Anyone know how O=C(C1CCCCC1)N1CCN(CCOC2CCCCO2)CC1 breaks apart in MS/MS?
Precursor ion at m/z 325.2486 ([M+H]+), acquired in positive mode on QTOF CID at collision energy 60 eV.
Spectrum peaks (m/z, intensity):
dominant [over 30%] | 83.086 [C6H11+] 85.066 [C5H9O+] 131.119 [C6H15N2O+]
intermediate [5 to 30%] | 67.055 [C5H7+] 84.069 [C4H8N2+] 84.082 [C5H10N+] 88.077 [C4H10NO+] 113.108 [C6H13N2+] 129.102 [C6H13N2O+] 180.139 [C11H18NO+]
minor [up to 5%] | 70.067 [C4H8N+] 155.107 [C9H15O2+]
Ion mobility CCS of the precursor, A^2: 185.7
